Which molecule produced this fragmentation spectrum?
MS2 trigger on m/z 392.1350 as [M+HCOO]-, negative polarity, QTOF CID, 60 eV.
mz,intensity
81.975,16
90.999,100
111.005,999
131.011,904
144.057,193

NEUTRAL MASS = 347.1358
FRAGMENTS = 144.057 C8H6N3-, 131.011 C6H2F3-, 111.005 C6HF2-, 90.999 C6F-
FORMULA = C17H16F3N5
SMILES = CN(C)c1ncn(-c2cccc(NCc3cc(F)c(F)c(F)c3)c2)n1
NAME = N,N-dimethyl-1-(3-{[(3,4,5-trifluorophenyl)methyl]amino}phenyl)-1H-1,2,4-triazol-3-amine
